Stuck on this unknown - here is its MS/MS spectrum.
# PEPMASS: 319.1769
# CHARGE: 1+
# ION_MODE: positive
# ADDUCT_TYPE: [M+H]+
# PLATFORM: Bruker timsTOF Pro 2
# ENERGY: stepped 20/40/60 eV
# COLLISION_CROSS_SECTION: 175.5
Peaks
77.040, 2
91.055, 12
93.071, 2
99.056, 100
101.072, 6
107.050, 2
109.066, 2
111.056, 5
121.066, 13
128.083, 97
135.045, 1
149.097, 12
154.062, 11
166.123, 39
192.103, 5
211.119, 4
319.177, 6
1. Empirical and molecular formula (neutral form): C16H22N4O3
2. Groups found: urea; benzene ring
3. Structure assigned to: 3-[2-(3-methyl-1,2,4-oxadiazol-5-yl)ethyl]-1-[1-(4-methylphenoxy)propan-2-yl]urea
4. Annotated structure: Cc1ccc(OCC(C)NC(=O)NCCc2nc(C)no2)cc1
